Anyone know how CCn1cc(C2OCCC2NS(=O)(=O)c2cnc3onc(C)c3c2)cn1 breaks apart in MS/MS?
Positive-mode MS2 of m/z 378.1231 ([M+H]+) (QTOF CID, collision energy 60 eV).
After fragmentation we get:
# ProductMz Intensity
161.047 0.21
150.103 0.17
134.048 0.63
133.040 1.00
125.072 0.45
123.092 0.19
123.056 0.99
109.077 0.41
107.061 0.26
106.053 0.56
106.029 0.59
105.045 0.33
97.076 0.28
97.040 0.26
95.061 0.23
95.024 0.63
84.045 0.14
81.045 0.21
80.050 0.25
78.034 0.39
CCS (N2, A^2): 189.6
